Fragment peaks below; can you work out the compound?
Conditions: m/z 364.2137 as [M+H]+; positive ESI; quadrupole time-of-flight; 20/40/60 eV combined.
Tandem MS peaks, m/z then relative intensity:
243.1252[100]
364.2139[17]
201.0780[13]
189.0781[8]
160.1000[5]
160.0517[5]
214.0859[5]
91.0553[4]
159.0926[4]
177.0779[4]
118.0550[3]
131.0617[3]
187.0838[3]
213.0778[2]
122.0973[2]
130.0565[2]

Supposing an [M+H]+ ion, M works out to 364.2137 - 1.0073 = 363.2064 Da.
Filtering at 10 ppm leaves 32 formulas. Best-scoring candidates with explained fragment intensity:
C13H27ClFN9 +0.6 ppm, 93%
C21H25N5O +1.4 ppm, 95%
C18H26FN5O2 -1.7 ppm, 96%
C16H25F4N5 +5.0 ppm, 88%
C18H29N5OS -7.9 ppm, 95%
Rather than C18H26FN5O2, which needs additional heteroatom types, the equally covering C21H25N5O is selected (+1.4 ppm, RDBE 12).
Fragment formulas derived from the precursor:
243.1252 C13H15N4O+, loss of C8H11N
214.0859 C11H10N4O+, loss of C10H16N
201.0780 C10H9N4O+, loss of C11H17N
189.0781 C9H9N4O+, loss of C12H17N
160.1000 C10H12N2+, loss of C11H14N3O
160.0517 C8H6N3O+, loss of C13H20N2
91.0553 C7H7+, loss of C14H19N5O; benzyl/tropylium
Explained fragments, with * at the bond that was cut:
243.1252 *C(CNc1ncccc1-c1nc(C)no1)C1CC1
201.0780 *C(*)CNc1ncccc1-c1nc(C)no1
189.0781 *CNc1ncccc1-c1nc(C)no1
160.1000 *c1cccnc1NCC(*)C1CC1
On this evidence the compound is N-{2-[benzyl(methyl)amino]-2-cyclopropylethyl}-3-(3-methyl-1,2,4-oxadiazol-5-yl)pyridin-2-amine (C21H25N5O), SMILES Cc1noc(-c2cccnc2NCC(C2CC2)N(C)Cc2ccccc2)n1.
